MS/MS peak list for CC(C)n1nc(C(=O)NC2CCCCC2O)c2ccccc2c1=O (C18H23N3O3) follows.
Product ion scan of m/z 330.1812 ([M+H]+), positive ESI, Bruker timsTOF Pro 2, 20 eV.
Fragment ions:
Big peaks [over 30%]: 215.0821 [C12H11N2O2+] / 232.1083 [C12H14N3O2+] / 312.1714 [C18H22N3O2+] / 330.1816 [C18H24N3O3+] | Mid-size peaks [5 to 30%]: 98.0967 [C6H12N+] | Small peaks [up to 5%]: 81.0709 [C6H9+] / 173.0349 [C9H5N2O2+] / 214.0975 [C12H12N3O+]
Ion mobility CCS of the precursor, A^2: 179.3
